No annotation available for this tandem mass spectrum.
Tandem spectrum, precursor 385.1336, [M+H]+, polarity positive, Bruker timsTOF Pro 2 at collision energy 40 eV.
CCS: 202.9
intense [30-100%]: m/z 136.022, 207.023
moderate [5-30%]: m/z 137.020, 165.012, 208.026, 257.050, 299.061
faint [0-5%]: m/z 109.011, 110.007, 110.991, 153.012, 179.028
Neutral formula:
C19H20N4O3S
Output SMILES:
c1sccc1-c1nnc(CCC(=O)Nc2ccc(OC3CCCC3)nc2)o1
